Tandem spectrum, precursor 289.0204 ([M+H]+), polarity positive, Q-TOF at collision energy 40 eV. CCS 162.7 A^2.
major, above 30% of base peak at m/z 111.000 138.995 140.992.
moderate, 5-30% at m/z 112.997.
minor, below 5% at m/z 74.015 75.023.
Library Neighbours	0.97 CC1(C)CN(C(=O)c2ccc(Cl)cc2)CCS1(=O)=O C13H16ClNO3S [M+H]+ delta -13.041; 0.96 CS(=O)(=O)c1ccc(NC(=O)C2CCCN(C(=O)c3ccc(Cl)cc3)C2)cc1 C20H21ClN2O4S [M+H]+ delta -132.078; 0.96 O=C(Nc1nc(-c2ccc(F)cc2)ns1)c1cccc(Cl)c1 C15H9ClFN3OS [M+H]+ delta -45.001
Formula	C14H9ClN2OS
Fragments	138.995 C7H4ClO+, 111.000 C6H4Cl+, 75.023 C6H3+
Rdbe	11
Smiles	O=C(Nc1nc2ccccc2s1)c1ccc(Cl)cc1
